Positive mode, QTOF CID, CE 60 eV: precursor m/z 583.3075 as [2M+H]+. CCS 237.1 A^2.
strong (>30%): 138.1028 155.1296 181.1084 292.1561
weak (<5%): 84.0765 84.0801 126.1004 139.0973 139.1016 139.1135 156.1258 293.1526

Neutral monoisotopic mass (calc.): 291.1495. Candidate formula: C14H18FN5O. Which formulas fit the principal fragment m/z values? 181.1084 C8H13N4O+, 155.1296 C7H15N4+, 138.1028 C7H12N3+. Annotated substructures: urea; benzene ring; aryl fluoride. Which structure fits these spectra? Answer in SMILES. CC(C)c1nnc(CNC(=O)Nc2ccccc2F)n1C. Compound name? 1-(2-fluorophenyl)-3-{[4-methyl-5-(propan-2-yl)-4H-1,2,4-triazol-3-yl]methyl}urea.
